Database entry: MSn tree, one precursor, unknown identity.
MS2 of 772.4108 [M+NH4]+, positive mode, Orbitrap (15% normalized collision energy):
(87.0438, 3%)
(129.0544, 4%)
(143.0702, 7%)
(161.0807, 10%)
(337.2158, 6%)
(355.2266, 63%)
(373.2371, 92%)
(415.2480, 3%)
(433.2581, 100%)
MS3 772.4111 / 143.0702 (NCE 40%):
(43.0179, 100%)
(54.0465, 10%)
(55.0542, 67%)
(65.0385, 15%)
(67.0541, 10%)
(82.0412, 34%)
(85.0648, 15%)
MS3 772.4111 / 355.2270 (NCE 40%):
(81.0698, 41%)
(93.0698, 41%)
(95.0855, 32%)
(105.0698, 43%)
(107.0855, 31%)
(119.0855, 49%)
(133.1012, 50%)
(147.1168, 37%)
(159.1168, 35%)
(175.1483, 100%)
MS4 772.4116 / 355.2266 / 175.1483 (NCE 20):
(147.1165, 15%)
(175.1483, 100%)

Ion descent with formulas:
C38H62NO15+, minus C31H51NO12 gives C7H11O3+
C38H62NO15+, minus C15H31NO12 gives C23H31O3+, minus C10H12O3 gives C13H19+
1. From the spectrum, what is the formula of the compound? C38H58O15
2. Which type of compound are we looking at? Steroid lactones
3. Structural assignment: COC1C(O)C(C)OC(OC2C(CO)OC(OC3CC4CCC5C(CCC6(C)C(C7=CC(=O)OC7)CCC56O)C4(C)C(OC(C)=O)C3)C(O)C2O)C1O
